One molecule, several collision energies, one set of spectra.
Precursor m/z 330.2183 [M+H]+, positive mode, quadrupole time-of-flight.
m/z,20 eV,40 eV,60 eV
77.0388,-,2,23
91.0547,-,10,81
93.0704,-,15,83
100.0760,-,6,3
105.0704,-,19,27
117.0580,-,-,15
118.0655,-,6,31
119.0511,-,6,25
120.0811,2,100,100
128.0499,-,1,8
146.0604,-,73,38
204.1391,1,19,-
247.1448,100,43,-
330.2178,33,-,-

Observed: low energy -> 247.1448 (C14H19N2O2+) base peak; high energy -> 120.0811 (C8H10N+) base peak.
{"formula": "C19H27N3O2", "smiles": "O=C(NCc1ccccc1CN1CCCC1CO)NC1CC=CC1"}
